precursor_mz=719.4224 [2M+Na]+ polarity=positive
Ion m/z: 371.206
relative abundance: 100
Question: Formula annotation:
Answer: C18H28N4O3
Question: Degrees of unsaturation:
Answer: 7
Question: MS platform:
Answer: Bruker timsTOF Pro 2
Question: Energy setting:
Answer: 40 eV
Question: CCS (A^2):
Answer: 260.7
